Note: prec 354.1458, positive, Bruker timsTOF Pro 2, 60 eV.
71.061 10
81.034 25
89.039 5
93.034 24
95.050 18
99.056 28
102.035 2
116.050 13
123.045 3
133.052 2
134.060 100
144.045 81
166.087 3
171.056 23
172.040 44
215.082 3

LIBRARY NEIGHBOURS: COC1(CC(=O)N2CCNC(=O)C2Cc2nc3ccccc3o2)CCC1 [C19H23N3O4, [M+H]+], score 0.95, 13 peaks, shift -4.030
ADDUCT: [M+H]+
NEUTRAL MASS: 353.1376
CANDIDATE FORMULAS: C17H24NO5P (-1.9 ppm), C19H19N3O4 (+2.7 ppm), C13H28N3O2PS2 (+7.0 ppm), C16H20F5NO2 (-8.2 ppm); 64 CHNOPSFCl formulas within 10 ppm
FORMULA: C19H19N3O4
RDBE: 12
SMILES: O=C1NCCN(C(=O)CCc2ccoc2)C1Cc1nc2ccccc2o1
